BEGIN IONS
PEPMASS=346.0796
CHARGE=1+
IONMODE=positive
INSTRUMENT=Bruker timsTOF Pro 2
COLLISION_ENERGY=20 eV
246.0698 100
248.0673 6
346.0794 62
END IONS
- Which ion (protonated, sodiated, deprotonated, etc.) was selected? [M+H]+
- Which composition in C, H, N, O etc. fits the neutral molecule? C15H15N5OS2
- How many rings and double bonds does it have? 11
- Assigned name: N-(1,3-thiazol-2-yl)-1-{thieno[2,3-d]pyrimidin-4-yl}piperidine-3-carboxamide
- Report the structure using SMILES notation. N(C(=O)C1CCCN(c2ncnc3sccc23)C1)c1nccs1
